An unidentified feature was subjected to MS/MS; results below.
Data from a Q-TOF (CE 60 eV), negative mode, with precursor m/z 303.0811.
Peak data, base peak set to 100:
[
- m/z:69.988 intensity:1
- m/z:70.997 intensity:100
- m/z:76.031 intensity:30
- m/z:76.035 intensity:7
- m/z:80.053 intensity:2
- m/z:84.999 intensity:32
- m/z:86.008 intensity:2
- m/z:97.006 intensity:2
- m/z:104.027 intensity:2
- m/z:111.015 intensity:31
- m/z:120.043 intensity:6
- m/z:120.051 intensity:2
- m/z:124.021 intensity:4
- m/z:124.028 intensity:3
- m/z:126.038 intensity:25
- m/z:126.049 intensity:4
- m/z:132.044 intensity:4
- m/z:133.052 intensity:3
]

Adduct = [M-H]-
Formula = C15H16N2O3S
Smiles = Cc1csc(C(C)CNC(=O)c2ccc(C(=O)O)cc2)n1
